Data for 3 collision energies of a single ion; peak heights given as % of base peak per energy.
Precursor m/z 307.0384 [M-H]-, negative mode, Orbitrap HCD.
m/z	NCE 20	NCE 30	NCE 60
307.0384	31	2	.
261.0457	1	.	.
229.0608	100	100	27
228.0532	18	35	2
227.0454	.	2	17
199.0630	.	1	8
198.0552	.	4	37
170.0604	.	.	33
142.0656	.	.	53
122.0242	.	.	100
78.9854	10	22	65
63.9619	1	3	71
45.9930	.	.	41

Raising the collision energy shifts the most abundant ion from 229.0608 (C12H9N2O3-) to 122.0242 (C6H4NO2-).
Fragments	229.0608 C12H9N2O3-; 228.0532 C12H8N2O3-; 227.0454 C12H7N2O3-; 198.0552 C12H8NO2-; 170.0604 C11H8NO-; 122.0242 C6H4NO2-; 78.9854 CH3O2S-; 63.9619 O2S-
Formula	C13H12N2O5S
Class	Benzenoids > Benzene and substituted derivatives > Diphenylethers
Smiles	O=S(C)(=O)Nc1ccc([N+](=O)[O-])cc1Oc1ccccc1
Name	nimesulide
